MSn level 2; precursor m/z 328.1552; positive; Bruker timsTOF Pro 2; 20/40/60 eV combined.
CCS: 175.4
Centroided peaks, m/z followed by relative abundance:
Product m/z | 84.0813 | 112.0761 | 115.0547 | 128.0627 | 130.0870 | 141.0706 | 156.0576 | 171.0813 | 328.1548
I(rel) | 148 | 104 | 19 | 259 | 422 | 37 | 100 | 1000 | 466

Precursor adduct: [M+H]+
Exact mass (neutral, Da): 327.1471
What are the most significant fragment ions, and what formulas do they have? 171.0813 C12H11O+, 130.0870 C6H12NO2+, 128.0627 C10H8+, 112.0761 C6H10NO+, 84.0813 C5H10N+
From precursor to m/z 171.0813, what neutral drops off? C7H11NO3
What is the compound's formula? C19H21NO4
Moieties: carboxylic acid; amide; methoxy; benzene ring; pyrrolidine
Which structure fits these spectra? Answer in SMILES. COc1ccc2cccc(CC(=O)N3CCC(C)(C(=O)O)C3)c2c1
